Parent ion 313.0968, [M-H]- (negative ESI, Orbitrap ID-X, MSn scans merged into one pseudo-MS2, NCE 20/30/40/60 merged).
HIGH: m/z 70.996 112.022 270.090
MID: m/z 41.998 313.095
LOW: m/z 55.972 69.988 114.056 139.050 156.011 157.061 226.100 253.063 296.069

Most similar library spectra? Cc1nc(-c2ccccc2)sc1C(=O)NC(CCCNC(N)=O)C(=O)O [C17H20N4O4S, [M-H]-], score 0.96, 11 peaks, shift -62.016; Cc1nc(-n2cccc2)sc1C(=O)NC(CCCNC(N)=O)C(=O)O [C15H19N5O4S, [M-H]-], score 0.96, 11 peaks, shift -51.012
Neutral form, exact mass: 314.1049
Identify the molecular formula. C12H18N4O4S
Are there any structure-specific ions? 41.998 = cyanate
Deduced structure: Cc1nc(C)c(C(=O)NC(CCCNC(N)=O)C(=O)O)s1
